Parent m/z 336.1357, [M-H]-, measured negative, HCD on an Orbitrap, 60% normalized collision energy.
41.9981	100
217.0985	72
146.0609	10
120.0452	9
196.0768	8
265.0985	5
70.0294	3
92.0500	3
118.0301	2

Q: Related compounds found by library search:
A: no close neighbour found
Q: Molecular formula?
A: C19H19N3O3
Q: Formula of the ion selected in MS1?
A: C19H18N3O3-
Q: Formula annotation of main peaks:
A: 265.0985 C16H13N2O2-; 217.0985 C12H13N2O2-; 196.0768 C13H10NO-; 146.0609 C9H8NO-; 120.0452 C7H6NO-; 92.0500 C6H6N-; 70.0294 C3H4NO-; 41.9981 CNO-
Q: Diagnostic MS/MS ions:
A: 41.9981 = cyanate
Q: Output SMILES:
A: O=C1CCN(C(=O)c2ccc(C(=O)Nc3ccccc3)cc2)CCN1
